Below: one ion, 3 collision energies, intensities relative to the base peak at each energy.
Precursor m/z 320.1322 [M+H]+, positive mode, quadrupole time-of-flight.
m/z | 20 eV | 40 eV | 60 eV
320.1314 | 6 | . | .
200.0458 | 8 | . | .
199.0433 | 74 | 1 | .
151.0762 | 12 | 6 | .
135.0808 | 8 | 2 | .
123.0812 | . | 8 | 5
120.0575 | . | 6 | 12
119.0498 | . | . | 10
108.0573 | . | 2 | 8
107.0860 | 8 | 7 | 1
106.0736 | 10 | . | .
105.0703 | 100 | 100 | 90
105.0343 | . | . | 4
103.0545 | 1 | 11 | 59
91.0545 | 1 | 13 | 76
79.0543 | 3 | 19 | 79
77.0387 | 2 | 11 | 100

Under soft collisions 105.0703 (C8H9+) leads; under hard collisions 77.0387 (C6H5+) leads.
1. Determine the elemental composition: C17H21NO3S
2. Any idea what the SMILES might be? COc1cc(C)c(C)cc1S(=O)(=O)NCCc1ccccc1
